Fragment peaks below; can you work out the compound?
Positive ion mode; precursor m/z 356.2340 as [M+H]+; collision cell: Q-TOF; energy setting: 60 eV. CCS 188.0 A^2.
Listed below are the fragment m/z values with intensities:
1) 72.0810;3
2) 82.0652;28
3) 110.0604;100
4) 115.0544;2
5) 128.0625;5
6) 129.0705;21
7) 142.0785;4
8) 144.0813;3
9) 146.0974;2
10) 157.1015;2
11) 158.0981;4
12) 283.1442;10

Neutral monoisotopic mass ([M+H]+): 356.2340 - 1.0073 = 355.2267 Da
A 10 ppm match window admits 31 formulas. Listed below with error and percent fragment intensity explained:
C18H30FN3O3 -1.1 ppm, 79%
C21H29N3O2 +2.1 ppm, 100%
C19H34NO3P -2.6 ppm, 77%
C14H26FN9O +6.4 ppm, 100%
C18H33N3O2S -7.4 ppm, 72%
Rather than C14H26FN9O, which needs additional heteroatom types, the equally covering C21H29N3O2 is selected (+2.1 ppm, RDBE 9).
Taking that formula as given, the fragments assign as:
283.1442 C17H19N2O2+, loss of C4H11N
158.0981 C11H12N+, loss of C10H18N2O2
142.0785 C11H10+, loss of C10H20N3O2
129.0705 C10H9+, loss of C11H21N3O2
128.0625 C10H8+, loss of C11H22N3O2
110.0604 C6H8NO+, loss of C15H22N2O
82.0652 C5H8N+, loss of C16H22N2O2
Confirmed: N(C)(C)CCN1CC(C(=O)N2Cc3ccccc3C3(CCC3)C2)CC1=O (C21H29N3O2).
